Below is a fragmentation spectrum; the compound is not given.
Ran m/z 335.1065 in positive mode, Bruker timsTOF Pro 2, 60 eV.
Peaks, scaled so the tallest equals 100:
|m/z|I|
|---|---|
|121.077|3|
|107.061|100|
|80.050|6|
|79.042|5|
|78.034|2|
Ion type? [M+H]+. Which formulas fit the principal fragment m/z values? 107.061 C6H7N2+, 80.050 C5H6N+, 79.042 C5H5N+. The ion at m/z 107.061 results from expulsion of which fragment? C10H12O4S. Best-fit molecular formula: C16H18N2O4S. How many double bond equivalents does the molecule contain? 9. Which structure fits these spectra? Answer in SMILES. CCN(c1cccnc1)S(=O)(=O)c1ccc2c(c1)OCCCO2. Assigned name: N-ethyl-N-(pyridin-3-yl)-3,4-dihydro-2H-1,5-benzodioxepine-7-sulfonamide.
